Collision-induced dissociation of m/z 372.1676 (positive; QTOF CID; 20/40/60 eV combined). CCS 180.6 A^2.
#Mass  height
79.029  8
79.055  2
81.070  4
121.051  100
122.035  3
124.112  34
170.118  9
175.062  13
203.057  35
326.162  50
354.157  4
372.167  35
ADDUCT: [M+H]+
FORMULA: C18H21N5O4
GROUPS: carboxylic acid; amide; pyrrolidine; pyrimidine
SMILES: O=C(O)C1CC2CCCCC2N1C(=O)CCc1nc(-c2ncccn2)no1
